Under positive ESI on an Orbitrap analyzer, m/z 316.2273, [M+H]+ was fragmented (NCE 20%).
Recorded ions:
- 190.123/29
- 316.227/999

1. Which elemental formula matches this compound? C20H29NO2
2. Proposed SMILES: OC(COCC1CC2CCC1C2)CN1CCc2ccccc2C1
